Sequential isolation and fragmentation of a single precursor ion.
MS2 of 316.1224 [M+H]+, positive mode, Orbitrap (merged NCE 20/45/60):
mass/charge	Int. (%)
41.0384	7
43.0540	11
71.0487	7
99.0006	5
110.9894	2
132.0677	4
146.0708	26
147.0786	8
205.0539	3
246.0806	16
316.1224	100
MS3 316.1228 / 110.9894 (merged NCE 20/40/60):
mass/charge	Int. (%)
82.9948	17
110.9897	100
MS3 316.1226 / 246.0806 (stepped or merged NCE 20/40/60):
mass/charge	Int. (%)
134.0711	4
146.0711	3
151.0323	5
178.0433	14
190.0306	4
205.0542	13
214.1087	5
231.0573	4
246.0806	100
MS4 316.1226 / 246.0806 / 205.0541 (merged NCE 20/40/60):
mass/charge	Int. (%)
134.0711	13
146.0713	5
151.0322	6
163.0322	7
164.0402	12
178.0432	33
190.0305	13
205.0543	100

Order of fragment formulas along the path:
C15H18N5OS+, minus C4H6O gives C11H12N5S+, minus C2H3N gives C9H9N4S+
FORMULA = C15H17N5OS
SMILES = Cc1cc(-c2nn3c(C)nnc3s2)ccc1NC(=O)C(C)C
